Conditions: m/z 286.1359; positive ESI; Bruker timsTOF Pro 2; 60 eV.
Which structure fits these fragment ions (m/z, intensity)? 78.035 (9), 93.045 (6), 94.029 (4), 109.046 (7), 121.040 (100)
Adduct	[M+H]+
Precursor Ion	C16H17FN3O+
Fragments	121.040 C6H5N2O+, 109.046 C7H6F+, 94.029 C5H4NO+
Diagnostic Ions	109.046 = fluorobenzyl
Formula	C16H16FN3O
Rdbe	10
Groups	urea, benzene ring, pyridine, pyrrolidine, aryl fluoride
Smiles	O=C(Nc1cccnc1)N1CCC(c2cccc(F)c2)C1
